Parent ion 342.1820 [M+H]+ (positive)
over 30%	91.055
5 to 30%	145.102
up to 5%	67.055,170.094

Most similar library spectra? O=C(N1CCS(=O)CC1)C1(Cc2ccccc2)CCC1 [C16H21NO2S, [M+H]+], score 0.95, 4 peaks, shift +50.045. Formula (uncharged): C19H23N3O3. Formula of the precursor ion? C19H24N3O3+. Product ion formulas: 145.102 C11H13+, 91.055 C7H7+, 67.055 C5H7+. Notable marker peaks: 91.055 = benzyl/tropylium. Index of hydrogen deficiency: 10. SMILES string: Cc1nnc(C2CN(C(=O)C3(Cc4ccccc4)CCC3)CCO2)o1. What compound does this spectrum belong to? 4-(1-benzylcyclobutanecarbonyl)-2-(5-methyl-1,3,4-oxadiazol-2-yl)morpholine. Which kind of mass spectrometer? Bruker timsTOF Pro 2. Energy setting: 40 eV. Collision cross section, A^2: 170.5.
